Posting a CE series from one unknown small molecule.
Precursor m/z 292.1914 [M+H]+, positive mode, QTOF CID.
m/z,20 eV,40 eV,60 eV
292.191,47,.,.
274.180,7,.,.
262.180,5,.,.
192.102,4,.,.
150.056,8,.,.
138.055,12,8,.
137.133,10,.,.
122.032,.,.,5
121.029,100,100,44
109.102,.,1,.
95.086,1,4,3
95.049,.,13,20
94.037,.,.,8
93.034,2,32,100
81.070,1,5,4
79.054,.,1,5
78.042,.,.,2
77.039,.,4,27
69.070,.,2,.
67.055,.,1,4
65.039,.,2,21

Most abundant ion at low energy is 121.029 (C7H5O2+); at high energy it is 93.034 (C6H5O+).
MS2 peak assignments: 138.055 C7H8NO2+; 137.133 C10H17+; 121.029 C7H5O2+; 95.049 C6H7O+; 93.034 C6H5O+; 77.039 C6H5+; 65.039 C5H5+. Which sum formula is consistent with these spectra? C17H25NO3. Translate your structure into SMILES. CC(C)(CNC(=O)c1cccc(O)c1)CC1CCOCC1.
